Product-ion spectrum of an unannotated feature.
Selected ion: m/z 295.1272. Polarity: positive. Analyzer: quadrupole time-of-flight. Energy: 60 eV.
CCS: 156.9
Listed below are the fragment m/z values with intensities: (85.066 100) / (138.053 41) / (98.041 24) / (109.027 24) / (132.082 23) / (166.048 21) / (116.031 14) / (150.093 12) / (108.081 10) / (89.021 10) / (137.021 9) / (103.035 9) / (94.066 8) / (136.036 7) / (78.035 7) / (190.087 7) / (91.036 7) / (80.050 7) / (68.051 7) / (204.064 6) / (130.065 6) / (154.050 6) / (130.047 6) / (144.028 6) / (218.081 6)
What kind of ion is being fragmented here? [M+H]+
Formula: C12H17F3N2O3
Elucidated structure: COC1(C(=O)N2CC(C(N)=O)C(C(F)(F)F)C2)CCC1
